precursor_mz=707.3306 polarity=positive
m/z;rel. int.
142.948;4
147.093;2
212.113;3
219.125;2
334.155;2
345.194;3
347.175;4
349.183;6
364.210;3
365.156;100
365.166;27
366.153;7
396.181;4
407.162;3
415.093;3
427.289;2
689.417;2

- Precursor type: [2M+Na]+
- Exact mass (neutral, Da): 342.1692
- Elemental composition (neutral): C18H22N4O3
- Putative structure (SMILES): CN1C(=O)CC(CNc2cncc(OCCO)n2)C1c1ccccc1
- Instrument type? Bruker timsTOF Pro 2
- Collision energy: stepped 20/40/60 eV
